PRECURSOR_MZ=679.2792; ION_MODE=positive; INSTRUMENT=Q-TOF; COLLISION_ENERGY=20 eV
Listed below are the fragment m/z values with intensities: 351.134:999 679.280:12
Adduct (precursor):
[2M+Na]+
Elemental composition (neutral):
C16H17FN6O
Total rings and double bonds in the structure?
11
